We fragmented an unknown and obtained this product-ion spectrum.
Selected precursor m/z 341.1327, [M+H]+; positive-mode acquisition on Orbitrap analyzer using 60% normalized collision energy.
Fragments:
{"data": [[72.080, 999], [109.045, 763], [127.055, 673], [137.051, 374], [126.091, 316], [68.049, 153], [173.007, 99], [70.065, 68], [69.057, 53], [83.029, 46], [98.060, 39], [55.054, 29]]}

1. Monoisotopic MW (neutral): 340.1257
2. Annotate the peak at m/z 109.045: C7H6F+
3. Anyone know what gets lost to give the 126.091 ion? C9H10FNO2S
4. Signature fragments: 109.045 = fluorobenzyl, 70.065 = pyrrolinium (proline/pyrrolidine immonium)
5. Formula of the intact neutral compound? C16H21FN2O3S
6. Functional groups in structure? amide, sulfonamide, benzene ring, pyrrolidine, aryl fluoride
7. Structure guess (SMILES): C1(C(=O)N2CCCC2)CCN(S(=O)(=O)c2cc(C)cc(F)c2)C1
